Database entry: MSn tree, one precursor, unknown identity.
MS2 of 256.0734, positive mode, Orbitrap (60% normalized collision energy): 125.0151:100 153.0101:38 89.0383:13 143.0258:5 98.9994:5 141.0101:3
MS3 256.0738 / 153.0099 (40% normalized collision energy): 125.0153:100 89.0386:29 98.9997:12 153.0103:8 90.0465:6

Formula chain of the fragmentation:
C12H15ClNO3+, minus C4H9NO2 gives C8H6ClO+
Which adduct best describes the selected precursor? [M+H]+. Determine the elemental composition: C12H14ClNO3. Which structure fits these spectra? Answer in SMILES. Cc1cc(Cl)ccc1C(=O)NC(C)CC(=O)O.
